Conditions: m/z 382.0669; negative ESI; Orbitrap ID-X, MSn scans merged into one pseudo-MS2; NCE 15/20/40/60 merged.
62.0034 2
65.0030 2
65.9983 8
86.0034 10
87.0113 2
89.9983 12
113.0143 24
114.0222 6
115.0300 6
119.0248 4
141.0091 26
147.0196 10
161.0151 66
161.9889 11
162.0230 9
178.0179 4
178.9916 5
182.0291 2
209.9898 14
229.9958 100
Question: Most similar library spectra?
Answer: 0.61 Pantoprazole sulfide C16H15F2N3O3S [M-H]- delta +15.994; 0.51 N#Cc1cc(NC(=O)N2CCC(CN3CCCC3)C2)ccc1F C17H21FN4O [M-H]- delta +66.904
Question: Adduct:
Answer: [M-H]-
Question: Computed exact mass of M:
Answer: 383.0751
Question: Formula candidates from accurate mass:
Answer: C11H16ClF2N7O2S (-0.3 ppm), C19H11F6NO (-0.8 ppm), C19H12ClF2N5 (-2.0 ppm), C16H15F2N3O4S (-2.5 ppm); 84 CHNOPSFCl formulas within 5 ppm
Question: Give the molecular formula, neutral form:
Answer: C16H15F2N3O4S
Question: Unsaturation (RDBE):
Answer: 10
Question: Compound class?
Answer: Organoheterocyclic compounds > Benzimidazoles > Sulfinylbenzimidazoles
Question: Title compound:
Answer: pantoprazole
Question: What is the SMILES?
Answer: COc1ccnc(C[S+]([O-])c2nc3ccc(OC(F)F)cc3[nH]2)c1OC
